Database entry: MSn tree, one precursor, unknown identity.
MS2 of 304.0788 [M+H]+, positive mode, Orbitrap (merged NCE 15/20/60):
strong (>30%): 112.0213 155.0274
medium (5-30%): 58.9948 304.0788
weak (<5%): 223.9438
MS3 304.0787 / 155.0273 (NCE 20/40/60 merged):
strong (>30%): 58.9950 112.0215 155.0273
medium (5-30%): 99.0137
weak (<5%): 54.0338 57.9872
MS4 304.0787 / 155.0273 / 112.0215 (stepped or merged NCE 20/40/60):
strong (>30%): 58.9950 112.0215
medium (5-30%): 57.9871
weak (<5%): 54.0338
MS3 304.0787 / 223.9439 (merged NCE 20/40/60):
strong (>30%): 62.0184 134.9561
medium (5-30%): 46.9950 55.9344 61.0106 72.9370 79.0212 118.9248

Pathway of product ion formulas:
C11H18N3O3S2+, minus C5H11NO2S gives C6H7N2OS+, minus CHNO gives C5H6NS+
Formula: C11H17N3O3S2
Smiles: CC1CS(=O)(=O)CCN1C(=O)NCCc1nccs1
